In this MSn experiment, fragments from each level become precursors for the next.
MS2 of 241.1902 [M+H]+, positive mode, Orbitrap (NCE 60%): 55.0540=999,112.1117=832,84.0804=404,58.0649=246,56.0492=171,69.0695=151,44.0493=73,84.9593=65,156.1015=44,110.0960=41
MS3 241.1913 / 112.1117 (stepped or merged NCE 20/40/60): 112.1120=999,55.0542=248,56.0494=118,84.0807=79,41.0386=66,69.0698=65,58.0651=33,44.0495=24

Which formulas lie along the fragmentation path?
C13H25N2O2+, minus C6H11NO2 gives C7H14N+
formula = C13H24N2O2
smiles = N1(CC)CCC(N2CCC(C(=O)O)CC2)CC1
